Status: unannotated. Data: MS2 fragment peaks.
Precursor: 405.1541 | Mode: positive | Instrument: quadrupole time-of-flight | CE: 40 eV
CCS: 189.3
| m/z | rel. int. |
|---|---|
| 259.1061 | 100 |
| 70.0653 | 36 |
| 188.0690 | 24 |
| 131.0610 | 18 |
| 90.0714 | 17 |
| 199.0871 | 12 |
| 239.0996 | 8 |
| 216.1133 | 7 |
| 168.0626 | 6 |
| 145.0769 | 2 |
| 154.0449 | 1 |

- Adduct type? [M+H]+
- Determine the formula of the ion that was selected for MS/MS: C20H20F3N4O2+
- what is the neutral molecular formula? C20H19F3N4O2
- What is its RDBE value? 12
- Functional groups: amide, tertiary amine, nitrile, benzene ring, trifluoromethyl
- Write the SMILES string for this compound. CC(C(=O)Nc1ccccc1C#N)N(C)CC(=O)Nc1ccccc1C(F)(F)F
